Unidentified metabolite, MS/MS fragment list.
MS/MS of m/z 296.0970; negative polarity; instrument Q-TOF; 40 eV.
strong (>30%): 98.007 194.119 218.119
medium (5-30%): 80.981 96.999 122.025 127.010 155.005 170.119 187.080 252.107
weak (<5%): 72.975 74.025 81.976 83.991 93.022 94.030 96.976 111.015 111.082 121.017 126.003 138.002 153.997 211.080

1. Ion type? [M-H]-
2. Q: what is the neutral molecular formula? C14H19NO4S
3. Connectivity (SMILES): CC1CCCCC1OCC(=O)Nc1cc(C(=O)O)cs1
4. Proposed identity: 5-{2-[(2-methylcyclohexyl)oxy]acetamido}thiophene-3-carboxylic acid
